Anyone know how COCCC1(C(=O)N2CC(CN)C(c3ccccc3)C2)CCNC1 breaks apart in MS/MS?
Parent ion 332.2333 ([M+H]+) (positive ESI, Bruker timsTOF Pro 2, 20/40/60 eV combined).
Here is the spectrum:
mz,intensity,formula
96.082,21,C6H10N+
126.092,26,C7H12NO+
128.108,8,C7H14NO+
131.087,2,C10H11+
156.103,23,C8H14NO2+
160.113,4,C11H14N+
177.139,11,C11H17N2+
189.140,2,C12H17N2+
300.207,6,C18H26N3O+
332.234,100,C19H30N3O2+
CCS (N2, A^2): 183.9
